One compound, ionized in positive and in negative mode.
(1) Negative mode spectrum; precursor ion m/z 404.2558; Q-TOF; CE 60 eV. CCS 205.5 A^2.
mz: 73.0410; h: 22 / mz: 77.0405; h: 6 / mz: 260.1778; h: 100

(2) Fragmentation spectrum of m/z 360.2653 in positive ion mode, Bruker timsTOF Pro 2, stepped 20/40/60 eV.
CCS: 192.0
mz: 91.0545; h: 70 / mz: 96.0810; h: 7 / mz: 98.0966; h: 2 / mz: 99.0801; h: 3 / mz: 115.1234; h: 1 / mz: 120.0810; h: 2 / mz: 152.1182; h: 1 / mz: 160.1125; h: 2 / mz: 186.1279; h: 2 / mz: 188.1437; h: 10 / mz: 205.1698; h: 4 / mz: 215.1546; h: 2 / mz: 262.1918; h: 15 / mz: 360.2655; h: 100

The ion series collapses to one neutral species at 359.2576 from 404.2558 as [M+HCOO]-, 359.2580 from 360.2653 as [M+H]+.
Composition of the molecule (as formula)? C21H33N3O2
Which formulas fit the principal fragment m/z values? from the [M+HCOO]- precursor, 260.1778 C15H22N3O-; 77.0405 C6H5-; 73.0410 C2H5N2O-
Write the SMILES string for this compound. CC(NC(=O)CNC(=O)CC(C)(C)C)C1CCN(Cc2ccccc2)C1
